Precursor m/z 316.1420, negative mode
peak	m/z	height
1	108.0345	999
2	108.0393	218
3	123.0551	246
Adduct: [M-H]-
Candidate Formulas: C8H25ClN7O2P (-1.0 ppm), C15H19N5O3 (+1.5 ppm), C13H24N3O4P (-3.7 ppm), C14H23NO7 (+5.8 ppm); 31 CHNOPSFCl formulas within 10 ppm
Formula: C15H19N5O3
Fragments: 123.0551 C6H7N2O-
Smiles: COc1ccc(NC(=O)NC2CCOC2c2nccn2C)cn1
Name: 1-(6-methoxypyridin-3-yl)-3-[(2S,3S)-2-(1-methyl-1H-imidazol-2-yl)oxolan-3-yl]urea
Instrument: Bruker timsTOF Pro 2
Collision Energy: 20/40/60 eV combined
Ccs: 179.7
